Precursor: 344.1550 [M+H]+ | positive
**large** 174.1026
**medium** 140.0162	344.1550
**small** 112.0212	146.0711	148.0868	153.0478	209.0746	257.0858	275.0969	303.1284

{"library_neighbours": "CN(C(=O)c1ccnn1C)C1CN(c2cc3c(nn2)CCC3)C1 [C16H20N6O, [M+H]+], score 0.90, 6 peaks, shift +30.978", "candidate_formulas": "C15H26N3O2PS (-1.8 ppm), C9H23ClFN9S (+2.2 ppm), C17H21N5OS (+3.0 ppm), C9H25N7O3S2 (+4.9 ppm); 24 CHNOPSFCl formulas within 5 ppm", "formula": "C17H21N5OS", "fragments": "174.1026 C10H12N3+, 153.0478 C7H9N2S+, 148.0868 C8H10N3+, 146.0711 C8H8N3+, 140.0162 C6H6NOS+", "groups": "amide, thiazole", "smiles": "Cc1nc(C)c(C(=O)N(C)C2CN(c3cc4c(nn3)CCC4)C2)s1", "name": "N-(1-{5H,6H,7H-cyclopenta[c]pyridazin-3-yl}azetidin-3-yl)-N,2,4-trimethyl-1,3-thiazole-5-carboxamide", "instrument": "Orbitrap ID-X", "collision_energy": "NCE 45%"}
